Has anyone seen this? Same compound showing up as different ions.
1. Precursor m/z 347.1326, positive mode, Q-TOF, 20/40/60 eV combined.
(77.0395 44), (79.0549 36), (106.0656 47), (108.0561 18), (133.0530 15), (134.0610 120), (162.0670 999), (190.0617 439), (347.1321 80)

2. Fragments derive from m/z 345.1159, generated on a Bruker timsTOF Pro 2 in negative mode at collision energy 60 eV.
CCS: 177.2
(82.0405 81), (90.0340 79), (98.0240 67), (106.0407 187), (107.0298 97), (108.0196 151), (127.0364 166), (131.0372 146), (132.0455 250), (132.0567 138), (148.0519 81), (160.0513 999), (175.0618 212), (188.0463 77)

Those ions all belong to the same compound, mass 346.1253 from 347.1326 as [M+H]+, 346.1232 from 345.1159 as [M-H]-.
What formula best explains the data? C17H16F2N4O2. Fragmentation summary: from the [M+H]+ precursor, 190.0617 C9H8N3O2+. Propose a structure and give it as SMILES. n12nccc1[nH]c(C)c(CC(=O)NCCc1cc(F)cc(F)c1)c2=O.
